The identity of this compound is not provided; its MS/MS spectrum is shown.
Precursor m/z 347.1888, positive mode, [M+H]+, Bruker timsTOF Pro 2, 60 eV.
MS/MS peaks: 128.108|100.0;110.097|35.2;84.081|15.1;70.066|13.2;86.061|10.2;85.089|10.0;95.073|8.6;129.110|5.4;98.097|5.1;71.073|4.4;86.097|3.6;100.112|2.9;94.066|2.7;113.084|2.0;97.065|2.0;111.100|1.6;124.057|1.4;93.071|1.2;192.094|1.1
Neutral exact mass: 346.1805
Proposed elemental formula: C18H23FN4O2
Index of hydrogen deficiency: 9
SMILES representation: Cc1cc(NC(=O)CN2CC(C)OC(C)C2)n(-c2ccc(F)cc2)n1
